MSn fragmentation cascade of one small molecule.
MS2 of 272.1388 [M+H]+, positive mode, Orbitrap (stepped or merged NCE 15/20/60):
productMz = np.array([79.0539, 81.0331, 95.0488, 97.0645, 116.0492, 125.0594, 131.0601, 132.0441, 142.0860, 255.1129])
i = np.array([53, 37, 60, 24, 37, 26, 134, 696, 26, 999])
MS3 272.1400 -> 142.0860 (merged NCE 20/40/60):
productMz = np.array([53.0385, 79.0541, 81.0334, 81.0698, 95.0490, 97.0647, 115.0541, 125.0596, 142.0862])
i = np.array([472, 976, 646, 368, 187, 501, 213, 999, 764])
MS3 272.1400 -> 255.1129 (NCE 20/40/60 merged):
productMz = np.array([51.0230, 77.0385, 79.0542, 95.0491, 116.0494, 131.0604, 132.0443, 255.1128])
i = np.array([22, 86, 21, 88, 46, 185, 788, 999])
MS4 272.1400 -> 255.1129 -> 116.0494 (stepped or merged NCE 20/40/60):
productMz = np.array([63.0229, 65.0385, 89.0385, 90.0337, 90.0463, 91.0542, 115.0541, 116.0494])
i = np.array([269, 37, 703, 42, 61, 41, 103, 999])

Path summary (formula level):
C15H18N3O2+ -(H3N)-> C15H15N2O2+
{"formula": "C15H17N3O2", "name": "1-[4-(5-{7-oxabicyclo[2.2.1]heptan-2-yl}-1,2,4-oxadiazol-3-yl)phenyl]methanamine", "smiles": "NCc1ccc(-c2noc(C3CC4CCC3O4)n2)cc1"}
